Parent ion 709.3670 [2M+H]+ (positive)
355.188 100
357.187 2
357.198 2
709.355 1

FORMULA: C18H22N6O2
FRAGMENTS: 355.188 C18H23N6O2+
INSTRUMENT: Bruker timsTOF Pro 2
COLLISION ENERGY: 20 eV
CCS: 264.8
